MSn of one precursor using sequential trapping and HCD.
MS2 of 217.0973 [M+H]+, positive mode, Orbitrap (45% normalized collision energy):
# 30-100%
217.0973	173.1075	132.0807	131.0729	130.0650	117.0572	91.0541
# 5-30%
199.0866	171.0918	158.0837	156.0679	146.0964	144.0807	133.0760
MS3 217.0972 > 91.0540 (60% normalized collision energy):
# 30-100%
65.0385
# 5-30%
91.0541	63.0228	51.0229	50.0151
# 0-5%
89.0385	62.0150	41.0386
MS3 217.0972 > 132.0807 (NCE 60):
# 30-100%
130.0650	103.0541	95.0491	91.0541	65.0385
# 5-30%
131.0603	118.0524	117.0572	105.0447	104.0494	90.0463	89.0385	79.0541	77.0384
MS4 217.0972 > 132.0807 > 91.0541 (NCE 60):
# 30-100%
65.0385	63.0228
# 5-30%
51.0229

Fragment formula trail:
C12H13N2O2+ -(C5H6N2O2)-> C7H7+
Formula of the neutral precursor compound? C12H12N2O2. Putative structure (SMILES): Cc1ccccc1-n1ncc(C(=O)O)c1C.
